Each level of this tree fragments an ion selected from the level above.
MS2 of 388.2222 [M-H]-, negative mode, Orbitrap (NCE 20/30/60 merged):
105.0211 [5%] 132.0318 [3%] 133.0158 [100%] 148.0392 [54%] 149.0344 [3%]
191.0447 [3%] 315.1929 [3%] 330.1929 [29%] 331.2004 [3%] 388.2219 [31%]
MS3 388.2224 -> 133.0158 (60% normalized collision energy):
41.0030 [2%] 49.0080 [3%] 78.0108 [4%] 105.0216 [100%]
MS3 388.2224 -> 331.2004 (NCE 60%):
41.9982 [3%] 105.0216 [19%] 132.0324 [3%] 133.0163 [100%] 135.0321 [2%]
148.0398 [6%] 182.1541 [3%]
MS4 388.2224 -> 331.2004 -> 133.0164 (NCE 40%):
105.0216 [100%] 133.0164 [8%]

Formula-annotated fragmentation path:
C21H30N3O4- -(C2H3NO)-> C19H27N2O3-
Question: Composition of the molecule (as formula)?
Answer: C21H31N3O4
Question: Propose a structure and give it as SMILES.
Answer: COc1cc(C=NNC(=O)C2CCC(C(C)(C)C)CC2)ccc1OCC(N)=O
